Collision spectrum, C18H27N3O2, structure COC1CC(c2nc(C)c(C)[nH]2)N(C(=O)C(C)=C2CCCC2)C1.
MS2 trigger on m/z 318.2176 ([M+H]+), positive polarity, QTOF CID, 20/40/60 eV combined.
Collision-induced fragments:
<peaks>
m/z=67.0553 | i=5
m/z=93.0704 | i=4
m/z=95.0861 | i=35
m/z=97.0767 | i=7
m/z=123.0811 | i=21
m/z=132.0689 | i=3
m/z=147.0924 | i=100
m/z=196.1435 | i=7
m/z=286.1922 | i=5
m/z=318.2185 | i=37
</peaks>
CCS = 180.1
